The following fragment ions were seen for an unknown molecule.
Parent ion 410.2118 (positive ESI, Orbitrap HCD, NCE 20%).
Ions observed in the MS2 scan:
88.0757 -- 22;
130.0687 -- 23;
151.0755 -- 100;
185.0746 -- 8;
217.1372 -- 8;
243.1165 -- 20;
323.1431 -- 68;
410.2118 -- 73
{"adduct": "[M+H]+", "formula": "C20H31N3O4S", "smiles": "COc1ccc(CNC(=O)NCC2(N3CCOCC3)CCSCC2)cc1OC"}
